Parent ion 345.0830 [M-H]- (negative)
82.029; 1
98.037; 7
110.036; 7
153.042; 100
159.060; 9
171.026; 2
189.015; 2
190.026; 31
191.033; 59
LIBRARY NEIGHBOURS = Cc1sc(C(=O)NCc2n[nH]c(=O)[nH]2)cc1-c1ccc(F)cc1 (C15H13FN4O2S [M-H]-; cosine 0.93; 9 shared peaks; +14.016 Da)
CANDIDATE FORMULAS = C16H15FN4O2S (+0.9 ppm), C15H17ClF2N2O3 (+2.0 ppm), C11H19FO11 (-2.5 ppm), C15H20Cl2F4 (+7.1 ppm); 101 CHNOPSFCl formulas within 10 ppm
FORMULA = C16H15FN4O2S
FRAGMENTS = 191.033 C11H8FS-, 190.026 C11H7FS-, 153.042 C5H5N4O2-, 110.036 C4H4N3O-
SMILES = Cc1sc(C(=O)NCCc2n[nH]c(=O)[nH]2)cc1-c1ccc(F)cc1
NAME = 4-(4-fluorophenyl)-5-methyl-N-[2-(5-oxo-4,5-dihydro-1H-1,2,4-triazol-3-yl)ethyl]thiophene-2-carboxamide
INSTRUMENT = Bruker timsTOF Pro 2
COLLISION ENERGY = 40 eV
CCS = 179.6
